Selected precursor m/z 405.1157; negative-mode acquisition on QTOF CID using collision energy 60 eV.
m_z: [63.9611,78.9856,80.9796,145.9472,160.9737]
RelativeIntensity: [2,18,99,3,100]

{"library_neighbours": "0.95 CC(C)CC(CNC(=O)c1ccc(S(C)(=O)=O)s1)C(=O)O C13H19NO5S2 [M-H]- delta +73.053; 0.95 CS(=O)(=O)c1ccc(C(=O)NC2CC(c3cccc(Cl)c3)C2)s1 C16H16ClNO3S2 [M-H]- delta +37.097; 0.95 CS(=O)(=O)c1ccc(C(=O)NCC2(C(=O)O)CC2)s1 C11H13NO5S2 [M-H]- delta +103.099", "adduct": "[M+HCOO]-", "candidate_formulas": "C15H24N2O4S2 (-0.7 ppm), C10H16F4N6O4 (+1.6 ppm), C14H19F2N4O3P (+3.4 ppm), C12H23ClF2N4O2S (-6.5 ppm), C13H23F2O7P (+7.1 ppm); 102 CHNOPSFCl formulas within 10 ppm", "formula": "C15H24N2O4S2", "smiles": "COC1(C)CCCN(C(=O)NCc2ccc(S(C)(=O)=O)s2)CC1"}
